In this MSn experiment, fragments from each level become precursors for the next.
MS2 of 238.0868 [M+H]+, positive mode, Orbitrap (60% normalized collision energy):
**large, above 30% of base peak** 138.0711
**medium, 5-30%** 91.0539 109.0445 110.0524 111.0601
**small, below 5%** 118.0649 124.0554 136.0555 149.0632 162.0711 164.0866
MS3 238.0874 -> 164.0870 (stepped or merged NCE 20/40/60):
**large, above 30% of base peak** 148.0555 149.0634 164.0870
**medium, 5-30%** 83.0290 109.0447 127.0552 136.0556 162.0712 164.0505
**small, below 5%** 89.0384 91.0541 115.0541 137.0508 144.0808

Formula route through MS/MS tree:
C12H13FNO3+ -(C2H2O3)-> C10H11FN+
formula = C12H12FNO3
smiles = Cc1ccc(N2CC(C(=O)O)CC2=O)cc1F
name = 1-(3-fluoro-4-methylphenyl)-5-oxopyrrolidine-3-carboxylic acid
